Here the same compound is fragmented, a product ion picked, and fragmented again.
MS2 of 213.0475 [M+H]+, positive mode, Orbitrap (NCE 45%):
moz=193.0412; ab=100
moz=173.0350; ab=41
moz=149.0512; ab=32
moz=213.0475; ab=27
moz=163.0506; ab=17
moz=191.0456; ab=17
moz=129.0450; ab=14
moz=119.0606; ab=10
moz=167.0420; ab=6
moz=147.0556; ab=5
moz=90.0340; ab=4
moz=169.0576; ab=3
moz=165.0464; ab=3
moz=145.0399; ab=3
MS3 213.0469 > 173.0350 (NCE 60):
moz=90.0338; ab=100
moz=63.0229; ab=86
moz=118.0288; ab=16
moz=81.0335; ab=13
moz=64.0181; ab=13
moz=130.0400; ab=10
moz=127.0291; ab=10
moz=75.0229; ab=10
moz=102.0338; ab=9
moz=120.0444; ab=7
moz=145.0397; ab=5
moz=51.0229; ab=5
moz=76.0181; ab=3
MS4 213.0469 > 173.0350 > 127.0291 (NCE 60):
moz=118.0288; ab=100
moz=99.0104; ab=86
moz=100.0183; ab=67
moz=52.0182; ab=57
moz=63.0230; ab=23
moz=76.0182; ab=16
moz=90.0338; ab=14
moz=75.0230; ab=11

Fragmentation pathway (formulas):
C9H7F2N2O2+ -(F2H2)-> C9H5N2O2+ -(CH2O2)-> C8H3N2+
- Determine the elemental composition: C9H6F2N2O2
- Molecular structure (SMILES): O=C(O)c1ccc2nc(C(F)F)[nH]c2c1
